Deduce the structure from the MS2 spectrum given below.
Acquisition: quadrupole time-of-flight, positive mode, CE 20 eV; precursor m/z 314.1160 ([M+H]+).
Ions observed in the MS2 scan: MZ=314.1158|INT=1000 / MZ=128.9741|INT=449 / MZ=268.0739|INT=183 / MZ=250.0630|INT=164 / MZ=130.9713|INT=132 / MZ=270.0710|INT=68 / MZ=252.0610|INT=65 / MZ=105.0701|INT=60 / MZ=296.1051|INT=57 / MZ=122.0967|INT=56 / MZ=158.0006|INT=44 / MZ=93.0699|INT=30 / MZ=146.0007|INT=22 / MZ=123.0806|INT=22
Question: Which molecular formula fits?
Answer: C15H20ClNO4
Question: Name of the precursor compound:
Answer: 7-(2-chlorofuran-3-carbonyl)-3-ethoxy-7-azaspiro[3.5]nonan-1-ol
Question: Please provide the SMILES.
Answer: CCOC1CC(O)C12CCN(C(=O)c1ccoc1Cl)CC2
